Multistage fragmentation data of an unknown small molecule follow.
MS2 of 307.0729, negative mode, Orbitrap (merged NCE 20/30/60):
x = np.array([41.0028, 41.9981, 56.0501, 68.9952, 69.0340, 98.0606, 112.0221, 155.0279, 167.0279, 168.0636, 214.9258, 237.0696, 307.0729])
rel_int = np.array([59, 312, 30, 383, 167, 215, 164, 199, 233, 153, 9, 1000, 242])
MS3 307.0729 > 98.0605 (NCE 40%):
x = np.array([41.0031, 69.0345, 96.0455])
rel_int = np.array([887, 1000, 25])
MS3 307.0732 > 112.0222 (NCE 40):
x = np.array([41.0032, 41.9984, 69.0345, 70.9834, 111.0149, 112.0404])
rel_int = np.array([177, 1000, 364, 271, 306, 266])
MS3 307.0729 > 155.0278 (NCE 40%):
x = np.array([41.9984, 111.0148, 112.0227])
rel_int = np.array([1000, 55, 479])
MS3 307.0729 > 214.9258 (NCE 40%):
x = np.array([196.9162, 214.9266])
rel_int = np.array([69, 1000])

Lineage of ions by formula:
C12H14F3N2O2S- -(C7H6F3NOS)-> C5H8NO-
C12H14F3N2O2S- -(C7H8F3NO2)-> C5H6NS-
C12H14F3N2O2S- -(C6H7F3O)-> C6H7N2OS-
In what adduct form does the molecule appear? [M-H]-. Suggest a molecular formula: C12H15F3N2O2S. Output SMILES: Cc1cscc1NC(=O)N1CCC(O)(C(F)(F)F)CC1.
